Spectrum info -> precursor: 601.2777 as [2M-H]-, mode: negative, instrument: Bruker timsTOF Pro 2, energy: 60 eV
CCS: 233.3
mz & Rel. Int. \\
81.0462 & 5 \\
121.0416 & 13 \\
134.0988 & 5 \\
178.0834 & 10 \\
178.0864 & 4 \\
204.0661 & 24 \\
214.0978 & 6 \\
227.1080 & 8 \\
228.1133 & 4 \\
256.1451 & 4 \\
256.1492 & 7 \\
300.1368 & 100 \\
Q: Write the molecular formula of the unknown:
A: C16H19N3O3
Q: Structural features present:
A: carboxylic acid; amide; benzene ring; pyrazole
Q: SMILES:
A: Cc1cnn(CC(=O)Nc2ccc(CC(C)C(=O)O)cc2)c1
